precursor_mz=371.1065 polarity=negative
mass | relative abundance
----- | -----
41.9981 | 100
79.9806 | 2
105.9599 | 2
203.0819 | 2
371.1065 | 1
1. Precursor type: [M-H]-
2. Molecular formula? C19H20N2O4S
3. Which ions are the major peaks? 41.9981 CNO-
4. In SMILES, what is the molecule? C1CN(CC(=O)NS(=O)(=O)Cc2ccccc2C)C(=O)c2ccccc21
5. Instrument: Orbitrap ID-X
6. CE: NCE 45
